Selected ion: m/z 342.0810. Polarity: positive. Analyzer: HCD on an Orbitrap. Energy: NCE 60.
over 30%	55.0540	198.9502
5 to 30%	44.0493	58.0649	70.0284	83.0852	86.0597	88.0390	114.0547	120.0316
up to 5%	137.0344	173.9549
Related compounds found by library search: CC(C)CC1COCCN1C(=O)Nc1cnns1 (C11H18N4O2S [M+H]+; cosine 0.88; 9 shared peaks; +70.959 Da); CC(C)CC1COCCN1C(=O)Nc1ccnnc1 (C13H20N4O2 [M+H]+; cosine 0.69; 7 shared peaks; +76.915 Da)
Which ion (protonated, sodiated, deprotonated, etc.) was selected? [M+H]+
What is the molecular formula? C14H20BrN3O2
Key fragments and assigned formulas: 198.9502 C6H4BrN2O+, 114.0547 C5H8NO2+, 88.0390 C3H6NO2+, 83.0852 C6H11+, 55.0540 C4H7+
Which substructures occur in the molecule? urea; pyridine; morpholine; aryl bromide
Best-matching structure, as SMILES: CC(C)CC1COCCN1C(=O)Nc1ccncc1Br
